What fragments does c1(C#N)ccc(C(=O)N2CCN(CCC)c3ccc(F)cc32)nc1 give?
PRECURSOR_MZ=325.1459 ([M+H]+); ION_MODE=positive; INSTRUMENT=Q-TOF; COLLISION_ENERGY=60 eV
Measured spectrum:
large (>30%):
165.083 [C9H10FN2+]
medium (5-30%):
124.057 [C7H7FN+], 136.055 [C8H7FN+], 137.052, 145.077, 149.052 [C8H6FN2+], 150.060 [C8H7FN2+], 151.067 [C8H8FN2+], 164.076 [C9H9FN2+]
small (<5%):
103.030, 109.046 [C7H6F+], 110.041 [C6H5FN+], 122.041 [C7H5FN+], 148.057 [C9H7FN+]
